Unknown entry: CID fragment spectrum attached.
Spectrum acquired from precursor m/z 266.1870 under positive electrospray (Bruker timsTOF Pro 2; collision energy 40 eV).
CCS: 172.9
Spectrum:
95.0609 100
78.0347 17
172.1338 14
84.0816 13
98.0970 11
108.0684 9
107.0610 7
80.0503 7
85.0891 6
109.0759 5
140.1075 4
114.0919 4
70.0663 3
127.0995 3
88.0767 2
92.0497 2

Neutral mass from [M+H]+: 266.1870 - 1.0073 = 265.1797 Da.
Within 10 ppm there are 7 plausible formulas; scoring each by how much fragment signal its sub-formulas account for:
C11H24FN3O3 -1.7 ppm, 33%
C14H23N3O2 +2.6 ppm, 89%
C7H20FN9O +8.4 ppm, 31%
best_formula=C14H23N3O2 ppm_error=+2.6 rdbe=5
Explaining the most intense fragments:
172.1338 C9H18NO2+, loss of C5H6N2
98.0970 C6H12N+, loss of C8H12N2O2
95.0609 C5H7N2+, loss of C9H17NO2
84.0816 C5H10N+, loss of C9H14N2O2
78.0347 C5H4N+, loss of C9H20N2O2
Portions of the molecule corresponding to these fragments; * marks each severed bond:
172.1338 *CN1CC(COC)OC(C)(C)C1
95.0609 *c1ccnc(N)c1
78.0347 *c1ccnc(*)c1
It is 4-{[6-(methoxymethyl)-2,2-dimethylmorpholin-4-yl]methyl}pyridin-2-amine, C14H23N3O2; SMILES string COCC1CN(Cc2ccnc(N)c2)CC(C)(C)O1.
